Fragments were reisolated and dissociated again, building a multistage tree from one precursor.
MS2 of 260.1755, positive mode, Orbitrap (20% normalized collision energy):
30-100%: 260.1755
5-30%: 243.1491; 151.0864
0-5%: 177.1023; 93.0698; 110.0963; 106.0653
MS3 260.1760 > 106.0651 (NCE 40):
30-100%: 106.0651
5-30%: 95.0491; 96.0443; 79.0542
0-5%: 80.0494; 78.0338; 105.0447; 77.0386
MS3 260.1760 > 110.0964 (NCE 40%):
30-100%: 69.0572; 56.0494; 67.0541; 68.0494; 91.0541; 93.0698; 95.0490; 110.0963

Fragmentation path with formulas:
C15H22N3O+ -(C8H14N2O)-> C7H8N+
C15H22N3O+ -(C8H10N2O)-> C7H12N+
{"adduct": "[M+H]+", "formula": "C15H21N3O", "smiles": "O=C(CCc1ccncc1)NC1CC2CCC(C1)N2"}
